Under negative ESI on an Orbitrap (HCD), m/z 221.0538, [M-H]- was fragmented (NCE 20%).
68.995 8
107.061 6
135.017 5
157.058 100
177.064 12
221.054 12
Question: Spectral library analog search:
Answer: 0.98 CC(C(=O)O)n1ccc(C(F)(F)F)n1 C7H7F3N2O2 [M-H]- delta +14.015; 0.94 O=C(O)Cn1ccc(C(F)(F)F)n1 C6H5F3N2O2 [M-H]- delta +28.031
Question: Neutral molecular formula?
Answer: C8H9F3N2O2
Question: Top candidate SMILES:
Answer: CCC(C(=O)O)n1ccc(C(F)(F)F)n1
